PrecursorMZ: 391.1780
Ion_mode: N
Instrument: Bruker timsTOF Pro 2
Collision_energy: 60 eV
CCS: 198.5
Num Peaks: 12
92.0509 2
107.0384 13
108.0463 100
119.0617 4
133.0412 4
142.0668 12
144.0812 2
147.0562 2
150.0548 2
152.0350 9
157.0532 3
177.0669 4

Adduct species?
[M-H]-
Neutral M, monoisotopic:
392.1848
Proposed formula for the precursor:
C22H23N4O3-
Major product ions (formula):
177.0669 C9H9N2O2-; 142.0668 C10H8N-; 108.0463 C6H6NO-
Determine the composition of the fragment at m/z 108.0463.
C6H6NO-
What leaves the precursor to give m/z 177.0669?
C13H14N2O
What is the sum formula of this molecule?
C22H24N4O3
Rings/DBs:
13
Can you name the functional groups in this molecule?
amide; benzene ring; pyridine; morpholine; pyrazole
Give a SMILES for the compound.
Cc1cc(=O)c(C(=O)N2CCOCC2c2c(C)nn(-c3ccccc3)c2C)c[nH]1
